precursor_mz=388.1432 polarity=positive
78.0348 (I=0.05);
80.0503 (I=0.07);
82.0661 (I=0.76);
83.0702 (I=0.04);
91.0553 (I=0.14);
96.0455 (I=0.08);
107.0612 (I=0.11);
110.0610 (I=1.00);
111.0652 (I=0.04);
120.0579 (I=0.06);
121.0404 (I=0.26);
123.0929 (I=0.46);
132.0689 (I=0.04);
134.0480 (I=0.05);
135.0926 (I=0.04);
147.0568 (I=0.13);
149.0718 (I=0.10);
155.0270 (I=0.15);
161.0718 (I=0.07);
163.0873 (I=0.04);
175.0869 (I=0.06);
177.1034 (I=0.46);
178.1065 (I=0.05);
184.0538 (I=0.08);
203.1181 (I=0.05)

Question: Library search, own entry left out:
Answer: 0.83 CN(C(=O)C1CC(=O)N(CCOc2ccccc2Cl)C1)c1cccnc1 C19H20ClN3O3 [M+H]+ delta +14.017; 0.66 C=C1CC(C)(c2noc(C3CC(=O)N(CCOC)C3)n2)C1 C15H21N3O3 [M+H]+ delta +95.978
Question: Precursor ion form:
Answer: [M+H]+
Question: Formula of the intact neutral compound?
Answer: C20H22ClN3O3
Question: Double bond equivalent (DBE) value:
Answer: 11
Question: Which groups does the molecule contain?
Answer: amide; lactam; benzene ring; pyridine; aryl chloride
Question: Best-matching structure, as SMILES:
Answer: CCN(C(=O)C1CC(=O)N(CCOc2ccccc2Cl)C1)c1cccnc1
Question: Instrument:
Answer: Bruker timsTOF Pro 2
Question: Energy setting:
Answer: 60 eV
Question: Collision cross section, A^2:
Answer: 184.5
